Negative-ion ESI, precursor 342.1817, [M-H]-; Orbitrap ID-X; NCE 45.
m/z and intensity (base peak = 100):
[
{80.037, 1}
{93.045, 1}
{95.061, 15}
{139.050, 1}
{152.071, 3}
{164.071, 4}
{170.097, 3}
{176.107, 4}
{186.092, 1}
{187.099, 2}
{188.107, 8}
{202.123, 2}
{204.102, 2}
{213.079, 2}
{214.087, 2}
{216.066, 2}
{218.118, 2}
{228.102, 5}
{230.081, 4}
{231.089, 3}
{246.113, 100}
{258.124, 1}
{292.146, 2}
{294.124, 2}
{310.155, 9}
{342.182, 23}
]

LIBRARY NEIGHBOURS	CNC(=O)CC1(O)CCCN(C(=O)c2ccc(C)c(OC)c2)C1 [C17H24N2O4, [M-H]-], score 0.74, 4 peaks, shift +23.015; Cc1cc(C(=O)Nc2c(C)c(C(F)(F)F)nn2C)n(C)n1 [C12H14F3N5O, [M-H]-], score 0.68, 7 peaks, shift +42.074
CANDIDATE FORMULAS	C11H29N5O5S (+0.1 ppm), C14H26ClN7O (+0.7 ppm), C19H25N3O3 (-1.8 ppm), C19H28ClF2N (+3.3 ppm); 19 CHNOPSFCl formulas within 5 ppm
FORMULA	C19H25N3O3
GROUPS	ester; ketone; methoxy; pyrazole
NAME	methyl 4-(1,5-dimethyl-1H-pyrazol-4-yl)-2,7,7-trimethyl-5-oxo-1,4,5,6,7,8-hexahydro-3-quinolinecarboxylate
SMILES	COC(=O)C1=C(C)NC2=C(C(=O)CC(C)(C)C2)C1c1cnn(C)c1C
